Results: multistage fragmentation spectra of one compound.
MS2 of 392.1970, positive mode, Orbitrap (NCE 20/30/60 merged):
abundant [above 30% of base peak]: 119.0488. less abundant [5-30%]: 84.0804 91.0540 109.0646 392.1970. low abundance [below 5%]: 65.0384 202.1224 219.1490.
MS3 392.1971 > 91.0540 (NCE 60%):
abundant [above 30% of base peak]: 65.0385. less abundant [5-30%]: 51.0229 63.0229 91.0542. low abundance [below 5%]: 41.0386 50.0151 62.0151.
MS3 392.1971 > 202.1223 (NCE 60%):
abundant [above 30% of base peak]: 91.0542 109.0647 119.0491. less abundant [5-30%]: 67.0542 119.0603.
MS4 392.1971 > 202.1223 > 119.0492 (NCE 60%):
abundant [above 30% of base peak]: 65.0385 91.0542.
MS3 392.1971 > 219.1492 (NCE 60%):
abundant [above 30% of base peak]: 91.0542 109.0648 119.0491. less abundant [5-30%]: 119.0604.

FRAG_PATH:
C23H26N3O3+ -(C16H19N3O3)-> C7H7+
C23H26N3O3+ -(C10H10N2O2)-> C13H16NO+ -(C5H9N)-> C8H7O+
C23H26N3O3+ -(C10H7NO2)-> C13H19N2O+
ADDUCT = [M+H]+
FORMULA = C23H25N3O3
SMILES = Cc1ccc(C(=O)N2CCC(NC(=O)Cc3ccc4c(c3)NC(=O)C4)CC2)cc1
